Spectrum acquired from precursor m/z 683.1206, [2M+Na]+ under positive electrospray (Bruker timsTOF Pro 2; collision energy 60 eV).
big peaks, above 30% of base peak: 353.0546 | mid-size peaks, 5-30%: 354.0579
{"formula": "C14H13F3N2O2S", "rdbe": "8"}
